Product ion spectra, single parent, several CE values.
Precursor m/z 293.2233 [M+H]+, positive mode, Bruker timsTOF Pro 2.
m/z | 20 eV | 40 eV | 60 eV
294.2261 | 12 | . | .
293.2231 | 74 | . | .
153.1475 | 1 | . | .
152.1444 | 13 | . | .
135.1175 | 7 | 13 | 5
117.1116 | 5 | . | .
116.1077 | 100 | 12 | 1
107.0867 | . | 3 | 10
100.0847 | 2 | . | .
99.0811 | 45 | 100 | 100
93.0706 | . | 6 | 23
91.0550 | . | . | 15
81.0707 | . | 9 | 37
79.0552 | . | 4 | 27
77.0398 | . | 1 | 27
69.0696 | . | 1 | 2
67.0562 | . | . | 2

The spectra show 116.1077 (C6H14NO+) as the strongest signal at low energy, with 99.0811 (C6H11O+) taking its place at high energy.
Q: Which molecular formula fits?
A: C17H28N2O2
Q: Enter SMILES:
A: O=C(NCC1CCOCC1)NC1CC2CC1C1CCCC21
